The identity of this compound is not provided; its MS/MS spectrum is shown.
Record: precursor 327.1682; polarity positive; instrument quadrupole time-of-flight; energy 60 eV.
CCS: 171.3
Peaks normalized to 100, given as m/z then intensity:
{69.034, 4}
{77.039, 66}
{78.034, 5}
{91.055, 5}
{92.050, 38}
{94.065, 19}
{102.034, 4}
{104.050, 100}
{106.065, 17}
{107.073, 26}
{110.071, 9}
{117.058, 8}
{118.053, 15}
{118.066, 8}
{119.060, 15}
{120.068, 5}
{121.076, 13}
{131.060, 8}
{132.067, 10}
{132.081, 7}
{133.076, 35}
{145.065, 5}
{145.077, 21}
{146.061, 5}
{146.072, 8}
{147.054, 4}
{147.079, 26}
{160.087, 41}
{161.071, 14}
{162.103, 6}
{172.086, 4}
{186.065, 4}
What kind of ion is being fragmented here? [M+H]+. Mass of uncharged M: 326.1604. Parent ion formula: C15H19N8O+. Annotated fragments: 147.079 C10H11O+; 107.073 C7H9N+; 106.065 C7H8N+; 104.050 C7H6N+; 77.039 C6H5+. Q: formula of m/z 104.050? C7H6N+. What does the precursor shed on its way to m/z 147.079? C5H8N8. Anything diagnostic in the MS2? 77.039 = phenyl. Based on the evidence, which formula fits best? C15H18N8O. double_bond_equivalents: 11. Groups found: amide; benzene ring. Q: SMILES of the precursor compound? Cc1ccc(NC(=O)CCCn2cncn2)cc1-n1nnnc1C.
